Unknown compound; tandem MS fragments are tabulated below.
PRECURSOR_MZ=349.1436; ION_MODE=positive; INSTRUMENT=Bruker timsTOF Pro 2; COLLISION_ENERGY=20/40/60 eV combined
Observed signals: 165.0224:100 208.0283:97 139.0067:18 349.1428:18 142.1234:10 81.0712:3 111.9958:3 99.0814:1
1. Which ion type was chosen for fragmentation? [M+H]+
2. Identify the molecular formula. C17H21ClN4O2
3. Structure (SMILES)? c1cc(Cl)cn2cc(CNC(=O)N3CCOC4(CCCC4)C3)nc12
4. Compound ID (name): N-({6-chloroimidazo[1,2-a]pyridin-2-yl}methyl)-6-oxa-9-azaspiro[4.5]decane-9-carboxamide
